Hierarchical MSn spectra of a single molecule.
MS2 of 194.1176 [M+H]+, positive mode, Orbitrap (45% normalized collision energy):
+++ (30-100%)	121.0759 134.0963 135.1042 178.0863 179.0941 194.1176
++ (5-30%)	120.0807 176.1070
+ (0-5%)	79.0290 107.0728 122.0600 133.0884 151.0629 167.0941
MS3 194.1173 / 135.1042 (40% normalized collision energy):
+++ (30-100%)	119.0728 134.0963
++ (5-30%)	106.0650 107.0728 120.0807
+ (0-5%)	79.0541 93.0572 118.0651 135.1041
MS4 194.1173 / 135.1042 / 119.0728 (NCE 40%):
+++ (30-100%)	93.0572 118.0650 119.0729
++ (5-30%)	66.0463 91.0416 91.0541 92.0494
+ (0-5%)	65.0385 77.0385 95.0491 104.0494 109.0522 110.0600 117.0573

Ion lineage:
C11H16NO2+, minus C2H3O2 gives C9H13N+, minus CH4 gives C8H9N+
{"formula": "C11H15NO2", "smiles": "CCc1nc(C(C)C)ccc1C(=O)O"}
